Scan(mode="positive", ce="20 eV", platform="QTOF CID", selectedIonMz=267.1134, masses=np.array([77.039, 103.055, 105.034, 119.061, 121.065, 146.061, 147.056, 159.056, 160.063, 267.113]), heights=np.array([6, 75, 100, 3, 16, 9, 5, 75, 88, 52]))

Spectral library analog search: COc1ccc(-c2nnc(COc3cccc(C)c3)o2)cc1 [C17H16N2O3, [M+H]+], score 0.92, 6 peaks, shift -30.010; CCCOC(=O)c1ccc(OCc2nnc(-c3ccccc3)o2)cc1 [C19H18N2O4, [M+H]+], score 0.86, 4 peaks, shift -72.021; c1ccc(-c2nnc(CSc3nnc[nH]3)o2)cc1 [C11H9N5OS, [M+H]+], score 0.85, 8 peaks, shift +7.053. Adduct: [M+H]+. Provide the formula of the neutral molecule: C16H14N2O2. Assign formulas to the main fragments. 160.063 C9H8N2O+, 105.034 C7H5O+, 103.055 C8H7+. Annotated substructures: benzene ring. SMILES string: Cc1cccc(OCc2nnc(-c3ccccc3)o2)c1.
